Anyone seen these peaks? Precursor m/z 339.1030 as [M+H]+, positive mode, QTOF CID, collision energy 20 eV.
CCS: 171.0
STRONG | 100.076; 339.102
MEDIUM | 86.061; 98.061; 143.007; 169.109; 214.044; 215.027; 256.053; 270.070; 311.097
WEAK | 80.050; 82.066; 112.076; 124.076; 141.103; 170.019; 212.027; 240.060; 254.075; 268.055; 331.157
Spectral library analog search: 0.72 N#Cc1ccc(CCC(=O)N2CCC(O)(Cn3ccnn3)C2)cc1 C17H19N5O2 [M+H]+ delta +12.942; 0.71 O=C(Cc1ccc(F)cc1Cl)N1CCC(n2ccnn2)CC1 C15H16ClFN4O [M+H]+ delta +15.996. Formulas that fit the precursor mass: C15H16ClFN4O2 (+3.4 ppm), C18H20F2S2 (-5.1 ppm), C13H12F2N6O3 (+5.4 ppm), C13H10N10O2 (-9.2 ppm); 93 CHNOPSFCl formulas within 10 ppm. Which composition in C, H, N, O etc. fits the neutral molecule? C15H16ClFN4O2. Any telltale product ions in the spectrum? 100.076 = methylene-morpholinium. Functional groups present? amide, benzene ring, morpholine, aryl fluoride, aryl chloride. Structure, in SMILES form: O=C(Cc1c(F)cccc1Cl)N1CCOC(Cn2ccnn2)C1.
